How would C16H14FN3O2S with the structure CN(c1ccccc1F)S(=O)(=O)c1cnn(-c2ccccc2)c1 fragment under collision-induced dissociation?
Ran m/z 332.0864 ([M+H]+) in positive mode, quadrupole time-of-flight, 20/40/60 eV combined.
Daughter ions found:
strong (>30%): 332.087 [C16H15FN3O2S+] 144.068 [C9H8N2+] 124.056 [C7H7FN+] 125.064
medium (5-30%): 143.061 [C9H7N2+] 91.043 117.058 77.039 [C6H5+]
weak (<5%): 90.047 116.051 209.038 [C9H9N2O2S+] 115.055
